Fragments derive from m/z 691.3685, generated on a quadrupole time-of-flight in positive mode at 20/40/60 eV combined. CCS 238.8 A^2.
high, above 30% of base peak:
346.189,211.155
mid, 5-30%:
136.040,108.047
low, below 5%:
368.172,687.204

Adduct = [2M+H]+
Formula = C17H23N5O3
Fragments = 346.189 C17H24N5O3+; 211.155 C10H19N4O+; 136.040 C7H6NO2+
Groups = amide; pyridine; morpholine
Smiles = CC(C)(C)c1n[nH]c(C2CN(C(=O)Cn3ccccc3=O)CCO2)n1
